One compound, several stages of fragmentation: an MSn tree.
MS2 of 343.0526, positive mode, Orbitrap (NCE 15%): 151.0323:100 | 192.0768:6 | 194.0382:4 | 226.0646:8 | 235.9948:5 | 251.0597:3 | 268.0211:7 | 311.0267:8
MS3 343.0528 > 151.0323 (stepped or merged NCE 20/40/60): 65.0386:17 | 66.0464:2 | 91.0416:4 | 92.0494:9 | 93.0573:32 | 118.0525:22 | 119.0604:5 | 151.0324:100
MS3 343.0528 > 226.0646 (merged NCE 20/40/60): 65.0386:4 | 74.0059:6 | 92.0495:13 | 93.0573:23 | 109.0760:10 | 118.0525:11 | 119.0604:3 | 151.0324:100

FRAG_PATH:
C12H15N4O4S2+ -(C5H8N2O4S)-> C7H7N2S+
C12H15N4O4S2+ -(C3H3NO2S)-> C9H12N3O2S+
Q: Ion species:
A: [M+H]+
Q: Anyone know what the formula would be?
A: C12H14N4O4S2
Q: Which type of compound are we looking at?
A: Benzene and substituted derivatives
Q: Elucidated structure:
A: C(S)(=NC(=O)OC)Nc1ccccc1NC(S)=NC(=O)OC
